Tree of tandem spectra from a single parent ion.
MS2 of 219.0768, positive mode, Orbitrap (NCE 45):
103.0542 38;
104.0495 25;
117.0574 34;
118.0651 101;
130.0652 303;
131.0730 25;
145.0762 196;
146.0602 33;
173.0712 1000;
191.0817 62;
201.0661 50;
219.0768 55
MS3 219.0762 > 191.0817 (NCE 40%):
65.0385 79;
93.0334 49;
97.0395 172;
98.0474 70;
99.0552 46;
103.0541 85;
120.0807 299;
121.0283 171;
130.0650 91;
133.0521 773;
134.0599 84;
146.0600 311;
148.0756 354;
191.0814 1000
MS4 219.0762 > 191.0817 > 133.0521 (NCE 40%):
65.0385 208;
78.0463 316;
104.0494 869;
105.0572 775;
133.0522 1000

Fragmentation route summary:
C11H11N2O3+ -(CO)-> C10H11N2O2+
PRECURSOR_TYPE: [M+H]+
Which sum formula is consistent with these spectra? C11H10N2O3
So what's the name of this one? 3-(5-methyl-2-oxo-2,3-dihydro-1H-imidazol-1-yl)benzoic acid
Predicted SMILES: Cc1c[nH]c(=O)n1-c1cccc(C(=O)O)c1
